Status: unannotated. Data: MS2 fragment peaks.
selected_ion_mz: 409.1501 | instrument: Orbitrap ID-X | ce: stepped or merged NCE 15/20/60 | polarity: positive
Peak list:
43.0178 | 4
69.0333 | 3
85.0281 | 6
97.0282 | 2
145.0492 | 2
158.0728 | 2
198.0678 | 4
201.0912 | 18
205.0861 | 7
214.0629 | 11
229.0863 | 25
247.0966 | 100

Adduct [M+H]+ -> M = 409.1501 - 1.0073 = 408.1428 Da
Within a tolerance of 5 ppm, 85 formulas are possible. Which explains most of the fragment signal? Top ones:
C21H28O4S2 -0.2 ppm, 99%
C11H18F2N10O5 -0.4 ppm, 99%
C19H22F2N4O2S -0.8 ppm, 100%
C21H20N4O5 -1.3 ppm, 99%
C20H24O9 +1.9 ppm, 99%
Tie-break: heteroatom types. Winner C20H24O9 (+1.9 ppm, RDBE 9); runner-up C19H22F2N4O2S needs more element kinds.
The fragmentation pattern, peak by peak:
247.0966 C14H15O4+, loss of an anhydrohexose (C6H10O5)
229.0863 C14H13O3+, loss of a hexose (C6H12O6)
214.0629 C13H10O3+, loss of C7H15O6
205.0861 C12H13O3+, loss of C8H12O6
201.0912 C13H13O2+, loss of C7H12O7
198.0678 C13H10O2+, loss of C7H15O7
85.0281 C4H5O2+, loss of C16H20O7
43.0178 C2H3O+, loss of C18H22O8
Portions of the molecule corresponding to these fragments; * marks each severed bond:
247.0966 *Oc1cc(OC)cc2cc(C)c(C(C)=O)c(O)c12
229.0863 *c1cc(OC)cc2cc(C)c(C(C)=O)c(O)c12
205.0861 *Oc1cc(OC)cc2cc(C)c(*)c(O)c12
201.0912 *c1cc(*)c2c(O)c(C(C)=O)c(C)cc2c1
NPClassifier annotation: Polyketides / Naphthalenes / Naphthalenes and derivatives
Identified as Torachrysone 8-O-Glucoside (C20H24O9); SMILES: COc1cc(OC2OC(CO)C(O)C(O)C2O)c2c(O)c(C(C)=O)c(C)cc2c1
